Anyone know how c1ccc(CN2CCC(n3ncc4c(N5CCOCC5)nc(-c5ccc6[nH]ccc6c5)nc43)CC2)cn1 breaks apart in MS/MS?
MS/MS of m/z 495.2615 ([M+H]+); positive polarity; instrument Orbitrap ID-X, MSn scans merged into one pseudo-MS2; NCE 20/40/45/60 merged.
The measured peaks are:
strong (>30%): 65.0386 [C5H5+] 110.0601 121.0761 [C7H9N2+] 175.1233 [C11H15N2+]
medium (5-30%): 68.0494 [C4H6N+] 83.0730 [C5H9N+] 92.0495 [C6H6N+] 93.0573 [C6H7N+] 96.0807 [C6H10N+] 234.0779 [C13H8N5+] 321.1469 [C17H17N6O+] 387.1939 [C22H23N6O+] 495.2640 [C28H31N8O+]
weak (<5%): 82.0652 [C5H8N+] 130.0653 [C9H8N+] 173.1077 [C11H13N2+]
